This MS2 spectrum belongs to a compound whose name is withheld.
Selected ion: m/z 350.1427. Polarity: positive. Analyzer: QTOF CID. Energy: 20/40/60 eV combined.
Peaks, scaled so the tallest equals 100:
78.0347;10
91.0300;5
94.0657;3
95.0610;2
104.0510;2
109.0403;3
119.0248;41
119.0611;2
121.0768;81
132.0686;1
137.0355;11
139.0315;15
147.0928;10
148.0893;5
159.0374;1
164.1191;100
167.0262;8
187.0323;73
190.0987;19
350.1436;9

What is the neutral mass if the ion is [M+H]+? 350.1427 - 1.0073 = 349.1354 Da.
Taking C16H17F2N5O2 from the 64 candidates at 10 ppm (+1.1 ppm error, RDBE 10).
Key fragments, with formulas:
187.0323 C7H5F2N2O2+, loss of C9H13N3
167.0262 C7H4FN2O2+, loss of C9H14FN3
137.0355 C6H5N2O2+, loss of C10H13F2N3
Annotated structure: N-[6-(difluoromethoxy)pyridin-3-yl]-4-(pyridin-2-yl)piperazine-1-carboxamide (C16H17F2N5O2), O=C(Nc1ccc(OC(F)F)nc1)N1CCN(c2ccccn2)CC1
